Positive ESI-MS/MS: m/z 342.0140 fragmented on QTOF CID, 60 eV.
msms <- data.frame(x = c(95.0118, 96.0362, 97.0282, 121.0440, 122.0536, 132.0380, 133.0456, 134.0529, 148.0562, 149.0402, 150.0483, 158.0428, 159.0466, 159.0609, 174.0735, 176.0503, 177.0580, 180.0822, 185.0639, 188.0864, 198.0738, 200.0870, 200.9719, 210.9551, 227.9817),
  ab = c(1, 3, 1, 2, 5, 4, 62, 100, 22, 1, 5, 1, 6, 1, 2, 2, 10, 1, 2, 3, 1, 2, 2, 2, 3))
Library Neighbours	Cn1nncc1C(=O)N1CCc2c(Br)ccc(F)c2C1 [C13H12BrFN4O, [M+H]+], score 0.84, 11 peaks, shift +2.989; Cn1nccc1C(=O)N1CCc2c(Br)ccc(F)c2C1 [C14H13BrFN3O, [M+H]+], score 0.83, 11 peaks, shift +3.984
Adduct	[M+H]+
Formula	C14H13BrFNO3
Rdbe	8
Groups	carboxylic acid; amide; benzene ring; aryl fluoride; aryl bromide
Smiles	O=C(O)C1CC1C(=O)N1CCc2c(Br)cc(F)cc2C1
